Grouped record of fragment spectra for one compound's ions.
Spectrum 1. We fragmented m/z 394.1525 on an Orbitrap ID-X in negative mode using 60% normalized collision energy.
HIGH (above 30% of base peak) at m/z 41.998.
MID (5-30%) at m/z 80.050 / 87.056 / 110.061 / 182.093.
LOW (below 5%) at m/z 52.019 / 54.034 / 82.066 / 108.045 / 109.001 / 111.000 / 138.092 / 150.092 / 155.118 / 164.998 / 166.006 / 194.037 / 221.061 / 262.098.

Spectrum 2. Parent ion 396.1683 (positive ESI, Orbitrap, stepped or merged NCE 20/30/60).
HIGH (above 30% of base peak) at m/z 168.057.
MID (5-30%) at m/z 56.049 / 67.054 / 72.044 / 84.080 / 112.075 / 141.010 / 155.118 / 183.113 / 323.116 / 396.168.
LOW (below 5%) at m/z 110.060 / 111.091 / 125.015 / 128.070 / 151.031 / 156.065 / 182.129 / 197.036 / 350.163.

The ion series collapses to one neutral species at 395.1598 from 394.1525 as [M-H]-, 395.1610 from 396.1683 as [M+H]+.
formula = C19H26ClN3O4
fragments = from the [M-H]- precursor, 182.093 C8H12N3O2-; 110.061 C6H8NO-; 87.056 C3H7N2O-; 80.050 C5H6N-; 41.998 CNO-
smiles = CCC(NC(=O)C1CCN(C(=O)N(C)C)CC1)(C(=O)O)c1ccc(Cl)cc1
